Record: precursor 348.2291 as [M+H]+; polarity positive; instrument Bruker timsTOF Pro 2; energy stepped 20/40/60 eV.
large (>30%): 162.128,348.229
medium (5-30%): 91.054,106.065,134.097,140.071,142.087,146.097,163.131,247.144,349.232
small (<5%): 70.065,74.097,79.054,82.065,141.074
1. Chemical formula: C19H29N3O3
2. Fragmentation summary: 162.128 C11H16N+, 142.087 C7H12NO2+, 140.071 C7H10NO2+
3. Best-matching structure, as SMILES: CCN(CC)C(C(=O)NC1CCN(C(=O)OC)CC1)c1ccccc1
4. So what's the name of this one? methyl 4-[2-(diethylamino)-2-phenylacetamido]piperidine-1-carboxylate
